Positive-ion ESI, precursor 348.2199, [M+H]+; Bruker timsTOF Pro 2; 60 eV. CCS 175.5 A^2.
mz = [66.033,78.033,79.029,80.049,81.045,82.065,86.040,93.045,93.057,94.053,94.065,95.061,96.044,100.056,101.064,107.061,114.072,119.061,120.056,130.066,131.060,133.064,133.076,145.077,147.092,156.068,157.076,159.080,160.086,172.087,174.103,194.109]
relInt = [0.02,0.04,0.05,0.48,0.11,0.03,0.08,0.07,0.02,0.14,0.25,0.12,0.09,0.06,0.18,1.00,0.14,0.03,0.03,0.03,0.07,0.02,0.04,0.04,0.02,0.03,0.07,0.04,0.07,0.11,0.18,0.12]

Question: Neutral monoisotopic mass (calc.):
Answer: 347.2121
Question: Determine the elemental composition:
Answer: C18H26FN5O
Question: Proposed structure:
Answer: CCc1noc(C)c1CN(C)CC1CC(F)CN1Cc1ncccn1
